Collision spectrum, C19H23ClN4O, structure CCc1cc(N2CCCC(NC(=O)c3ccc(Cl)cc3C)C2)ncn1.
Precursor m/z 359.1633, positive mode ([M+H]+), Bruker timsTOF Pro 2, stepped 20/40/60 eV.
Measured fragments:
m/z 359.164 / 100, 153.012 / 53, 125.016 / 18, 190.135 / 17, 236.085 / 9, 162.104 / 9, 136.088 / 7, 208.146 / 3
